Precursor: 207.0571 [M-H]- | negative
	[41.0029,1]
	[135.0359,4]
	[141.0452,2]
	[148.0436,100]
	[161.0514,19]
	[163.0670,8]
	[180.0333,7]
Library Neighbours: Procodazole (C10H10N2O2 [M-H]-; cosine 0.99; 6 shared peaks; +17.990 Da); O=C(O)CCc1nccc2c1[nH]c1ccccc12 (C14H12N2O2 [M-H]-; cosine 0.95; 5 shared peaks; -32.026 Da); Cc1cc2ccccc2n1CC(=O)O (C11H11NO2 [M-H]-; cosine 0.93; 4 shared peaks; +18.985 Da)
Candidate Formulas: C5H10ClFN6 (+2.0 ppm), C10H9FN2O2 (-2.1 ppm), C13H8N2O (+3.4 ppm); 4 CHNOPSFCl formulas within 5 ppm
Formula: C10H9FN2O2
Fragments: 163.0670 C9H8FN2-, 161.0514 C9H6FN2-, 148.0436 C8H5FN2-, 135.0359 C7H4FN2-
Neutral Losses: CO2 (carbon dioxide) to 163.0670; CH2O2 (formic acid (or H2O + CO)) to 161.0514
Groups: carboxylic acid, benzene ring, imidazole, aryl fluoride
Smiles: O=C(O)CCc1nc2c(F)cccc2[nH]1
Instrument: Orbitrap ID-X
Collision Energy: 60% (normalized)
